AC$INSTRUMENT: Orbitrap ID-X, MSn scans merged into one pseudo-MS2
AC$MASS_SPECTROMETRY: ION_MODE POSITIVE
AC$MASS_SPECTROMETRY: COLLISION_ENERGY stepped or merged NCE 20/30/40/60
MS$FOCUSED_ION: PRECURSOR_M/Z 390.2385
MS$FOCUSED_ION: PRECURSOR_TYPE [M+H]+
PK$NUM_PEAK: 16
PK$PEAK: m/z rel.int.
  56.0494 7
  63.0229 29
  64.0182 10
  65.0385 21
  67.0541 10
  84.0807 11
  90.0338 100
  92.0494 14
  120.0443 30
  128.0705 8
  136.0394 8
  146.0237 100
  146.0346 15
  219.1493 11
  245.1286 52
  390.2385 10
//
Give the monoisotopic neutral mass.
389.2315
Formula, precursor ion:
C21H32N3O4+
Major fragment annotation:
245.1286 C14H17N2O2+; 146.0237 C8H4NO2+; 90.0338 C6H4N+
Formula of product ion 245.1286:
C14H17N2O2+
Going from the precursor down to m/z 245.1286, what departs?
C7H15NO2
Notable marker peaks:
84.0807 = tetrahydropyridinium (piperidine type)
Chemical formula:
C21H31N3O4
Number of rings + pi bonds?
8
Please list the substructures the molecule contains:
amide, alcohol, urea, benzene ring, piperidine
Identify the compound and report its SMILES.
O=C(Nc1ccc(C(=O)N2CCCCCC2)cc1)N1CCC(OCCO)CC1
